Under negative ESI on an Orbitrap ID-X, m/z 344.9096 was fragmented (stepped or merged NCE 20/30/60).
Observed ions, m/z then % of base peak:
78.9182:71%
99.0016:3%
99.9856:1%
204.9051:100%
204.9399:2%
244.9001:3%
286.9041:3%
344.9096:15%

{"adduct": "[M-H]-", "neutral_mass": "345.9178", "formula": "C11H8BrClN2O2S", "smiles": "O=C(COc1ccc(Cl)cc1Br)Nc1nccs1", "name": "2-(2-bromo-4-chlorophenoxy)-N-(1,3-thiazol-2-yl)acetamide"}
